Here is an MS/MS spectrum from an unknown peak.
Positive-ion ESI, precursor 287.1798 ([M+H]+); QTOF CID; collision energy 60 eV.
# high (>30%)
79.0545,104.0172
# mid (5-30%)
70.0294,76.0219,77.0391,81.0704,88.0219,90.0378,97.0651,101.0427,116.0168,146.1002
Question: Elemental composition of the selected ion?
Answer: C14H27N2O2S+
Question: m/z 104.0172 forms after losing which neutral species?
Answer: C11H21NO
Question: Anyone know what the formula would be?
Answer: C14H26N2O2S
Question: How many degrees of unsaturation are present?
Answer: 3
Question: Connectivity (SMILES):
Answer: CC(C)C1CN(C(=O)NCCC2CCCO2)CCS1
